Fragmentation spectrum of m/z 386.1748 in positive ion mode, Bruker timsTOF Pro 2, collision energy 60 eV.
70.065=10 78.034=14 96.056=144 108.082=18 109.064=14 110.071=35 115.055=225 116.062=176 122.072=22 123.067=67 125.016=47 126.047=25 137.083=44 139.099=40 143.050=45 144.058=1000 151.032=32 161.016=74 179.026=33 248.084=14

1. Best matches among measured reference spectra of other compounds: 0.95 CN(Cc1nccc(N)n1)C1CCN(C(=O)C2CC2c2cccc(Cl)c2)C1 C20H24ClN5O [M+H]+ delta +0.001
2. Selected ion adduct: [M+H]+
3. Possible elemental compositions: C10H27N9O3S2 (-0.8 ppm), C16H25FN5O3P (-1.0 ppm), C20H24ClN5O (+1.5 ppm); 82 CHNOPSFCl formulas within 10 ppm
4. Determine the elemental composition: C20H24ClN5O
5. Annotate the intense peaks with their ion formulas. 161.016 C10H6Cl+, 123.067 C5H7N4+, 116.062 C9H8+, 115.055 C9H7+, 96.056 C4H6N3+
6. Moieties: amide; tertiary amine; benzene ring; pyrrolidine; pyrimidine; aryl chloride
7. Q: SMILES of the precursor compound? n1ccc(N)nc1CN(C)C1CCN(C(=O)C2CC2c2ccccc2Cl)C1
